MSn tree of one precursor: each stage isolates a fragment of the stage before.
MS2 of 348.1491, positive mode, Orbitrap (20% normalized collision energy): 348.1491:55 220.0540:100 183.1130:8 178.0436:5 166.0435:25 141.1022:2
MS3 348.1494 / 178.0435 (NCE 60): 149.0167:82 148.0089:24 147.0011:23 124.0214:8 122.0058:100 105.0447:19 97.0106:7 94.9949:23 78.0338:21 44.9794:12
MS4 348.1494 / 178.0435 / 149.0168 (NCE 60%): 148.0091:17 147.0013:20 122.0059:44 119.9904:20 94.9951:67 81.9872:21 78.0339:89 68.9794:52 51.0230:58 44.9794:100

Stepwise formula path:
C16H22N5O2S+, minus C8H14N2O2 gives C8H8N3S+, minus CH3N gives C7H5N2S+
Question: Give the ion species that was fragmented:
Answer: [M+H]+
Question: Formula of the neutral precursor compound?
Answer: C16H21N5O2S
Question: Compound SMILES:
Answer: CC(=O)N1CCN(C(=O)CCNc2ncnc3scc(C)c23)CC1
